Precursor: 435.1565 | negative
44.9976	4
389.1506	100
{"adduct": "[M+HCOO]-", "candidate_formulas": "C23H22N2O4 (+0.9 ppm), C10H21F3N8O5 (-1.0 ppm), C14H29Cl2FN4O3 (-4.6 ppm); 59 CHNOPSFCl formulas within 5 ppm", "formula": "C23H22N2O4", "fragments": "389.1506 C23H21N2O4-", "groups": "amide; methoxy; benzene ring", "smiles": "COc1cccc(OC)c1C(=O)Nc1cccc(NC(=O)c2ccccc2C)c1", "instrument": "Orbitrap ID-X", "collision_energy": "NCE 15"}
